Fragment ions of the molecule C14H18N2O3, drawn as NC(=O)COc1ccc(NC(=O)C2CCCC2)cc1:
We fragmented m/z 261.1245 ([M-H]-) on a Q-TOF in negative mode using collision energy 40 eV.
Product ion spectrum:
<peaks>
ion 106.030: 10 <C6H4NO->
ion 121.053: 5 <C7H7NO->
ion 134.025: 100 <C7H4NO2->
ion 203.096: 5 <C12H13NO2->
ion 218.115: 3
</peaks>
CCS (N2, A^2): 170.1
